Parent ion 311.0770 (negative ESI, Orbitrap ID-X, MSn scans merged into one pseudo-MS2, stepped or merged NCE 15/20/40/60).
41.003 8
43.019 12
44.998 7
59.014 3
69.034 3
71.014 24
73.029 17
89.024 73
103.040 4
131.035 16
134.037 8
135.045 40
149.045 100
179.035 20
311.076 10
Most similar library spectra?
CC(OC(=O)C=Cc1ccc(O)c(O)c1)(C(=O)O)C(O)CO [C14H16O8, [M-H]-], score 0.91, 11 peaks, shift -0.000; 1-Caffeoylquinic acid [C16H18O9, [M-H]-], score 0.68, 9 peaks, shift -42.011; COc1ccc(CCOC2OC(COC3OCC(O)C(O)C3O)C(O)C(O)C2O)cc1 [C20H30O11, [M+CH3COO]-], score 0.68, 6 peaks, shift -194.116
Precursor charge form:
[M-H]-
Empirical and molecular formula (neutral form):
C14H16O8
Class-specific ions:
179.035 = caffeate
Identity:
4-[(E)-3-(3,4-dihydroxyphenyl)prop-2-enoyl]oxy-2,3-dihydroxy-2-methylbutanoic acid
Structure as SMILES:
O=C(C=Cc1ccc(O)c(O)c1)OCC(O)C(C)(O)C(=O)O
Anyone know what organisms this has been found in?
Bidens pilosa
